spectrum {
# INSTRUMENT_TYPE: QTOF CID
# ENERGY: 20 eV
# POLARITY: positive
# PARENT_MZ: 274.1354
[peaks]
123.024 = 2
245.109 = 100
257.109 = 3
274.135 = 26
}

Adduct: [M+H]+
Formula: C15H16FN3O
Fragments: 245.109 C14H14FN2O+
Rdbe: 9
Groups: secondary amine; benzene ring; piperidine; aryl fluoride
Smiles: Fc1cccc(-c2nnc(C3CC34CCNCC4)o2)c1
